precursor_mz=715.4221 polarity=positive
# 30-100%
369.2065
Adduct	[2M+Na]+
Formula	C19H27FN4O
Fragments	369.2065 C19H27FN4NaO+
Instrument	Bruker timsTOF Pro 2
Collision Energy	20 eV
Ccs	277.6
